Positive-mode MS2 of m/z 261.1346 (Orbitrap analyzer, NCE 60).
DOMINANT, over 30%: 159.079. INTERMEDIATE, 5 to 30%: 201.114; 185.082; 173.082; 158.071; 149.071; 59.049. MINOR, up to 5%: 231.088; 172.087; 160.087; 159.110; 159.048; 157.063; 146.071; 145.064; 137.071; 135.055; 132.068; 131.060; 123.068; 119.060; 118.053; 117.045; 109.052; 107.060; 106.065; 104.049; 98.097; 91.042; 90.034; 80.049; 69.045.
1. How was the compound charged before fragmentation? [M+H]+
2. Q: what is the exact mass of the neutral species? 260.1273
3. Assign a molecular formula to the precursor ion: C13H17N4O2+
4. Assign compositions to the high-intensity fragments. 185.082 C10H9N4+; 159.079 C9H9N3+; 149.071 C8H9N2O+
5. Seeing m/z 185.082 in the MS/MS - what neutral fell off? C3H8O2
6. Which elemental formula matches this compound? C13H16N4O2
7. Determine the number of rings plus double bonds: 8
8. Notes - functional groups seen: amide; methoxy; pyridine; imidazole
9. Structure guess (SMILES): c1cc(CNC(=O)C(C)OC)cc(-n2ccnc2)n1
